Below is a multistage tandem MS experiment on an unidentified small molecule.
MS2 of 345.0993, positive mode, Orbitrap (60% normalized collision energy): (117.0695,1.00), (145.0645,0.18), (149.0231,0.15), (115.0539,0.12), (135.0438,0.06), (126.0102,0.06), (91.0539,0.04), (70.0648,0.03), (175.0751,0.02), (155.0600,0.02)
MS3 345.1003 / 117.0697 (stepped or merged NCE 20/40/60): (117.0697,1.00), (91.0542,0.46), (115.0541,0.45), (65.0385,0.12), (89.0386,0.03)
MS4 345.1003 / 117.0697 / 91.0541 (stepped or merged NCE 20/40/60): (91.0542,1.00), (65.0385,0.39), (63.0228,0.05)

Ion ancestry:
C18H18ClN2O3+, minus C9H9ClN2O3 gives C9H9+, minus C2H2 gives C7H7+
Adduct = [M+H]+
Formula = C18H17ClN2O3
Smiles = Clc1ccccc1NC(=O)N1CCC(c2ccc3c(c2)OCO3)C1
